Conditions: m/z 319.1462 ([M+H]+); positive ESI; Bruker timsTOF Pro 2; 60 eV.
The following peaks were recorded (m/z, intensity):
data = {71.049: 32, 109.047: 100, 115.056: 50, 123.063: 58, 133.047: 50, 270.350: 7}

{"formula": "C17H19FN2O3", "smiles": "Fc1ccc(C2(c3nc(C4CCCO4)no3)CCOCC2)cc1"}
